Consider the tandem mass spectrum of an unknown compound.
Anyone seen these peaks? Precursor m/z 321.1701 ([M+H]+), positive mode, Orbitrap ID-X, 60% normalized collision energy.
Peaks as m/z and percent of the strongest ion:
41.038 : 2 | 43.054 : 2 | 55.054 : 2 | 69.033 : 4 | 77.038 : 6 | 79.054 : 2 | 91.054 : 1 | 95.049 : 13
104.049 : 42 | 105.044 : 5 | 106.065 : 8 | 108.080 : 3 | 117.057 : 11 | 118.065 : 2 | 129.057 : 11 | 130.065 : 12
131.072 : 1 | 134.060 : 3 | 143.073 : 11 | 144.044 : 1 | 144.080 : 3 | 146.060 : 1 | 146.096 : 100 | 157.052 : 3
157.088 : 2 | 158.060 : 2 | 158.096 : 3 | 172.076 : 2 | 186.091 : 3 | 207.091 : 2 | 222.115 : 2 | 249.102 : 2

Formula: C19H20N4O
Rdbe: 12
Smiles: CCCc1c(C(=O)N(C)c2ccccc2)nnn1-c1ccccc1
